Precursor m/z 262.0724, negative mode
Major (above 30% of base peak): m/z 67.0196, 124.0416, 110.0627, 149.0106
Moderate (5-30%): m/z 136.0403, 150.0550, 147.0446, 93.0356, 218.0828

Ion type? [M-H]-
Formulas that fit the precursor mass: C13H13NO5 (+1.2 ppm), C11H15F2NO2S (+2.0 ppm), C14H9N5O (-3.9 ppm), C6H11ClFN9 (-5.0 ppm); 17 CHNOPSFCl formulas within 10 ppm
Elemental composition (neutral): C13H13NO5
What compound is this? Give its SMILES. O=C(O)c1cc(CN(C)C(=O)c2ccco2)oc1C
Instrument: Bruker timsTOF Pro 2
Which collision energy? 40 eV
Collision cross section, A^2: 169.3
